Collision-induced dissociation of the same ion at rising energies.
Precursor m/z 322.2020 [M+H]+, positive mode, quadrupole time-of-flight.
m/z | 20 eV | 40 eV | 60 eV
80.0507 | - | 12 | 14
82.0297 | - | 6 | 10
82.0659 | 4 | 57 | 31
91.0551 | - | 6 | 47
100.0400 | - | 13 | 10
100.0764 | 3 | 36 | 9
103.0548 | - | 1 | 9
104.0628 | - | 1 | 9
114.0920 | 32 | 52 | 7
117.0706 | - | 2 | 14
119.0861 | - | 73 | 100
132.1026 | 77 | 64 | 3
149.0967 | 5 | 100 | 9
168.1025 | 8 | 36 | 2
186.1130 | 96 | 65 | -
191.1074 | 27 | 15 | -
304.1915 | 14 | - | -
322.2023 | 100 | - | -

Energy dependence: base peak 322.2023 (C18H28NO4+) at low CE -> 119.0861 (C9H11+) at high CE.
Q: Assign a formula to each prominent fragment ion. 304.1915 C18H26NO3+; 191.1074 C12H15O2+; 186.1130 C9H16NO3+; 168.1025 C9H14NO2+; 149.0967 C10H13O+; 132.1026 C6H14NO2+; 119.0861 C9H11+; 117.0706 C9H9+. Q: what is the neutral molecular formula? C18H27NO4. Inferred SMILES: COC1CC(CO)N(C(=O)CCOc2cc(C)cc(C)c2C)C1.
